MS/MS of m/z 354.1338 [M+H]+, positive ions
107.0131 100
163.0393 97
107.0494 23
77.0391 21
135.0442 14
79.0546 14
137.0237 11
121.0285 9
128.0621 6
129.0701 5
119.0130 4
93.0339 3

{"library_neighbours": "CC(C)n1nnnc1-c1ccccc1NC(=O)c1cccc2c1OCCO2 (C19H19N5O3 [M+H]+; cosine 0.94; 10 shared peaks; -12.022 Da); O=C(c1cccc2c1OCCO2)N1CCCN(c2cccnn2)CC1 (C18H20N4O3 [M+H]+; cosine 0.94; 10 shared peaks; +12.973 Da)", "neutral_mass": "353.1263", "formula": "C20H19NO5", "smiles": "O=C(O)C1CN(C(=O)c2cccc3c2OCCO3)CC1c1ccccc1", "name": "rac-(3R,4R)-1-(2,3-dihydro-1,4-benzodioxine-5-carbonyl)-4-phenylpyrrolidine-3-carboxylic acid", "instrument": "Bruker timsTOF Pro 2", "collision_energy": "60 eV", "ccs": "181.8"}
